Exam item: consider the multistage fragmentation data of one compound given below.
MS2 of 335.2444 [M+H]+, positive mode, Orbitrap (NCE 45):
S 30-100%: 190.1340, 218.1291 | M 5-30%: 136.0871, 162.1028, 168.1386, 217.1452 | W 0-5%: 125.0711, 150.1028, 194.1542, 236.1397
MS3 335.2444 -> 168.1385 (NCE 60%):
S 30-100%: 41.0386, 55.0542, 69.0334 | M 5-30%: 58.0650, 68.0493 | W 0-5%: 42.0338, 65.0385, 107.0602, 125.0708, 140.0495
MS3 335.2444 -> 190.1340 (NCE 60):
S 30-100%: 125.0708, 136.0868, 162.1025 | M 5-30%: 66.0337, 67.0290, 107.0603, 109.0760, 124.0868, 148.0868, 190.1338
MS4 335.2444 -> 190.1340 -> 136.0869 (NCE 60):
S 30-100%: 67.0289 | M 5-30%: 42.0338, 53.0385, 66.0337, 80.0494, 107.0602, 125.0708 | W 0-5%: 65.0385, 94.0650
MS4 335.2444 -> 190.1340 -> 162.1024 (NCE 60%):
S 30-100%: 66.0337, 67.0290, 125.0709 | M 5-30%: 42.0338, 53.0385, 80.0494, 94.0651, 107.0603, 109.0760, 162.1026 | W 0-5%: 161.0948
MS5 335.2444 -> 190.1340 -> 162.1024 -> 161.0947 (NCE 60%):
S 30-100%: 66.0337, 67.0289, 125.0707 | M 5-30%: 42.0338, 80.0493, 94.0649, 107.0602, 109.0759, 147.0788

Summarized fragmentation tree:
C18H31N4O2+ -(C8H13N3O)-> C10H18NO+
C18H31N4O2+ -(C7H15NO2)-> C11H16N3+ -(C4H6)-> C7H10N3+
C18H31N4O2+ -(C7H15NO2)-> C11H16N3+ -(C2H4)-> C9H12N3+ -(H)-> C9H11N3+
formula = C18H30N4O2
smiles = CCC(C)C(CO)NC(=O)C1CCCN(c2nc(C)cc(C)n2)C1
